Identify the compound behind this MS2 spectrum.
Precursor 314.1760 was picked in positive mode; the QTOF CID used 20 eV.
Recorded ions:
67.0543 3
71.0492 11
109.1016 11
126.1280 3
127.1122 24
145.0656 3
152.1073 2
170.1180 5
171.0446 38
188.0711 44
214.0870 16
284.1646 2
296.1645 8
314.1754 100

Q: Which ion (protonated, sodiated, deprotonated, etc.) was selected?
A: [M+H]+
Q: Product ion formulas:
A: 214.0870 C13H12NO2+, 188.0711 C11H10NO2+, 171.0446 C11H7O2+, 127.1122 C8H15O+, 109.1016 C8H13+
Q: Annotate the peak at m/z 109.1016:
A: C8H13+
Q: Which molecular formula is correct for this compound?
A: C19H23NO3
Q: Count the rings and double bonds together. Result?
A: 9
Q: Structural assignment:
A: CC(CCC1CCCO1)NC(=O)c1occc1-c1ccccc1
